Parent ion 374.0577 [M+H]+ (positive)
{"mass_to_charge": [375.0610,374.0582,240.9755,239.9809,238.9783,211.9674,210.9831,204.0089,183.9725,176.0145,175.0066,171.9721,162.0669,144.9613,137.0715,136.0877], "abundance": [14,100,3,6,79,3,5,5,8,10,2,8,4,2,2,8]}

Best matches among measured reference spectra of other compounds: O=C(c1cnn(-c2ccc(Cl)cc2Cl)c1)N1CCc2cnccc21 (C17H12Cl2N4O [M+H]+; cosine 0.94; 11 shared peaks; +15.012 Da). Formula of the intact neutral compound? C17H13Cl2N5O. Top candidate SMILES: O=C(Nc1cnc(C2CC2)nc1)c1cnn(-c2ccc(Cl)cc2Cl)c1. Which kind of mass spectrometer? Bruker timsTOF Pro 2. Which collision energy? 20/40/60 eV combined. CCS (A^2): 197.2.
